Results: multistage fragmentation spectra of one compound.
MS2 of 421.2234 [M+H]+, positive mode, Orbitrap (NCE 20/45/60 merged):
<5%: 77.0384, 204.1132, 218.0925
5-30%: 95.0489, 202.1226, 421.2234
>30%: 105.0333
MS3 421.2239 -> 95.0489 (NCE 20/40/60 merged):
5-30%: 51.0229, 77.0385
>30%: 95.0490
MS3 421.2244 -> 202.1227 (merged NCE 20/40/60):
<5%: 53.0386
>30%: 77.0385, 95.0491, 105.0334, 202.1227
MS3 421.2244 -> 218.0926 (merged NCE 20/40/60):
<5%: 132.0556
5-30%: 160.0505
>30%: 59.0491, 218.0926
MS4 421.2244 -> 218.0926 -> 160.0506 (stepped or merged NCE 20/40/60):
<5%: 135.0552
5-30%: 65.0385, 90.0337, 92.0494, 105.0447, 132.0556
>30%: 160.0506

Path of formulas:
C24H29N4O3+ -(C18H22N4O2)-> C6H7O+
C24H29N4O3+ -(C11H13N3O2)-> C13H16NO+
C24H29N4O3+ -(C13H17NO)-> C11H12N3O2+ -(C3H6O)-> C8H6N3O+
Q: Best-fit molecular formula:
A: C24H28N4O3
Q: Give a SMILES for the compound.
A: COCCn1c(NC(=O)C2(C)CCCN(C(=O)c3ccccc3)C2)nc2ccccc21
